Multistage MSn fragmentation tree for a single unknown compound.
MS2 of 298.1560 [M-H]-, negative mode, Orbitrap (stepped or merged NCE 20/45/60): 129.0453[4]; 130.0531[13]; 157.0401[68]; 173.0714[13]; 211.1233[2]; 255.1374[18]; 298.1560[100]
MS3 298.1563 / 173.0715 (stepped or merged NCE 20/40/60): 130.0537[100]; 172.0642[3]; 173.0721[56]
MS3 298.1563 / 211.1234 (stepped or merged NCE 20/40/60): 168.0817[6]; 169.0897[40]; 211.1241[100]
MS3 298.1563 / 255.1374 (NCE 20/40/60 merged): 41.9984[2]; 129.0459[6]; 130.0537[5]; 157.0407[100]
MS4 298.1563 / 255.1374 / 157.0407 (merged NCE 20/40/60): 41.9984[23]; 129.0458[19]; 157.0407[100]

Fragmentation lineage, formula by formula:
C17H20N3O2-, minus C7H11NO gives C10H9N2O-
C17H20N3O2-, minus C3H5NO2 gives C14H15N2-
C17H20N3O2-, minus C2H3O gives C15H17N3O-, minus C6H12N gives C9H5N2O-
- Formula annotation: C17H21N3O2
- Top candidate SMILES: Cc1ncc(-c2ccc(NC(=O)CCC3CCNC3)cc2)o1
